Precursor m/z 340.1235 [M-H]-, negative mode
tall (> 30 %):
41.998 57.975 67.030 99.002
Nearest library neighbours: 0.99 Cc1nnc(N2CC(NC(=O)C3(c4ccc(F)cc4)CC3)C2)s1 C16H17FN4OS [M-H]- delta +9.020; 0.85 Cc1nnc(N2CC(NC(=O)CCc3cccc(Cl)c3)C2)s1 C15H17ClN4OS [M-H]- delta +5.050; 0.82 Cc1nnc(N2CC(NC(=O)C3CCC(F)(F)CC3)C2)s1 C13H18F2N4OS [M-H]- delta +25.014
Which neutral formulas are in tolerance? C17H19N5OS (-0.7 ppm), C11H18F3N5O4 (-0.9 ppm), C15H21FN3O3P (+0.9 ppm), C11H22Cl2FN7 (+2.9 ppm); 28 CHNOPSFCl formulas within 5 ppm
What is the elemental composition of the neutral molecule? C17H19N5OS
Fragment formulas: 99.002 C3H3N2S-, 67.030 C3H3N2-, 41.998 CNO-
Which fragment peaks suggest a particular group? 41.998 = cyanate
SMILES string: Cc1nnc(N2CC(NC(=O)Cc3cn(C)c4ccccc34)C2)s1
MS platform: Orbitrap ID-X
Which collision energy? NCE 60%
